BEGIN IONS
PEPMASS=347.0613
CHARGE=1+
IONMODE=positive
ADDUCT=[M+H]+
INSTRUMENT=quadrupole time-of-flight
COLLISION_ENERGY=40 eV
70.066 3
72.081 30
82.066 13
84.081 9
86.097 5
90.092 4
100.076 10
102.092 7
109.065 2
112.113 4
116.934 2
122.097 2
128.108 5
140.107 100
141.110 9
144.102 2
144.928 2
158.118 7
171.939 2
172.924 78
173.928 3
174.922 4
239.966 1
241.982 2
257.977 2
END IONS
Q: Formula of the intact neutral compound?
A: C13H19BrN2O4
Q: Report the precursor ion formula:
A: C13H20BrN2O4+
Q: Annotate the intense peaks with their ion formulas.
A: 172.924 C5H2BrO2+, 158.118 C8H16NO2+, 140.107 C8H14NO+, 102.092 C5H12NO+, 100.076 C5H10NO+, 84.081 C5H10N+, 82.066 C5H8N+, 72.081 C4H10N+
Q: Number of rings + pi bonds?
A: 5
Q: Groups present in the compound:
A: amide; alcohol; tertiary amine; morpholine; furan; aryl bromide
Q: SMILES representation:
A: OCC1(CNC(=O)c2coc(Br)c2)COCC(C)N1C
